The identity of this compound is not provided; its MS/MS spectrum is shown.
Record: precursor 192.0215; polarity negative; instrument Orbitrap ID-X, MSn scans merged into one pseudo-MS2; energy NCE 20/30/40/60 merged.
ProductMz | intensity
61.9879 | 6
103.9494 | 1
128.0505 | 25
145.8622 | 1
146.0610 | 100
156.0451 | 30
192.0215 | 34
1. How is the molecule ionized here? [M-H]-
2. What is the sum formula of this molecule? C10H8ClNO
3. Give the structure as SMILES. O=C(CCl)c1c[nH]c2ccccc12
